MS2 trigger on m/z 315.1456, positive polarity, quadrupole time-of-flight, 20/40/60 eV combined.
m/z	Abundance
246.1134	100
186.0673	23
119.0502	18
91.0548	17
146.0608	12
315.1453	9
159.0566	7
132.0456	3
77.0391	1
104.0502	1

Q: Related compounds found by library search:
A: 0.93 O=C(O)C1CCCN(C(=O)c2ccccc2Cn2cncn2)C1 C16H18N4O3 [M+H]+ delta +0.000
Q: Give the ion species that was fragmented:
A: [M+H]+
Q: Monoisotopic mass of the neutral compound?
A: 314.1379
Q: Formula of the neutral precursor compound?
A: C16H18N4O3
Q: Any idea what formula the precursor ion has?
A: C16H19N4O3+
Q: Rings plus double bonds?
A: 10
Q: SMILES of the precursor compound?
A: CC1(C(=O)O)CCN(C(=O)c2ccccc2Cn2cncn2)C1
